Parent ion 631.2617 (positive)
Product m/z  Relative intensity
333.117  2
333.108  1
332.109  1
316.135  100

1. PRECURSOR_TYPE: [2M+H]+
2. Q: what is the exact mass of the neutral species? 315.1271
3. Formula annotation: C18H18FNO3
4. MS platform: Bruker timsTOF Pro 2
5. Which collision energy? 20 eV
6. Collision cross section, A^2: 239.3
